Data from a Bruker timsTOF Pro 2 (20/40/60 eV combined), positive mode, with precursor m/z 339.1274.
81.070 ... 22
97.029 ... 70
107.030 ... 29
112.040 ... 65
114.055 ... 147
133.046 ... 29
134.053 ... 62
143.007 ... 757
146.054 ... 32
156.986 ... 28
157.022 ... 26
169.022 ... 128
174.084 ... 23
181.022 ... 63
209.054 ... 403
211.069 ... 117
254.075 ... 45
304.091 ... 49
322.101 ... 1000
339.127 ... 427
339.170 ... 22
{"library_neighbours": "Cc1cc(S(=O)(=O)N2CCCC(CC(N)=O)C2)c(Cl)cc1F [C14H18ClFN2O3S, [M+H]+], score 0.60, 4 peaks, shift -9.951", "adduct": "[M+H]+", "formula": "C17H20ClFN2O2", "neutral_losses": "H3N (ammonia) to 322.101", "smiles": "NC(=O)C1(C(=O)NCC2(c3cccc(Cl)c3F)CCCC2)CC1"}
